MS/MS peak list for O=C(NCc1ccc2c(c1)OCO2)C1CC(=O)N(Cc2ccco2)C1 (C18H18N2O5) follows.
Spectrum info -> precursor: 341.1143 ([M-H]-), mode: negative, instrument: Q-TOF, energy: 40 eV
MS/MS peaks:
m/z	intensità
91.0177	5
93.0345	4
98.0246	15
110.0227	3
118.0301	3
120.0463	10
121.0295	13
146.0246	4
148.0405	10
150.0552	4
174.0552	2
176.0349	3
204.0291	11
204.0666	62
232.0610	100
Ion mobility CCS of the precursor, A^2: 186.2
